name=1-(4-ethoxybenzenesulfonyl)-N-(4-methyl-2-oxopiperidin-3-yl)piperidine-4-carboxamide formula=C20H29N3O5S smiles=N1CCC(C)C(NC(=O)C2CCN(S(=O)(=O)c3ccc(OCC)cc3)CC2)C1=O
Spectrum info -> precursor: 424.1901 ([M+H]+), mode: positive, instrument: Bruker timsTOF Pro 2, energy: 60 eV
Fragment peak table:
strong (>30%): 77.0390 [C6H5+] 109.0288 [C6H5O2+] 121.0654 [C8H9O+] 185.0273 [C8H9O3S+]
medium (5-30%): 65.0387 [C5H5+] 82.0651 [C5H8N+] 84.0810 [C5H10N+] 91.0545 [C7H7+] 93.0337 [C6H5O+] 103.0548 [C8H7+] 129.1025 [C6H13N2O+] 137.0603 [C8H9O2+] 149.0714 [C8H9N2O+]
weak (<5%): 92.0266 93.0700 [C7H9+] 111.0926 [C6H11N2+] 187.0237
Ion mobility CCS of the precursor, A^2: 198.5
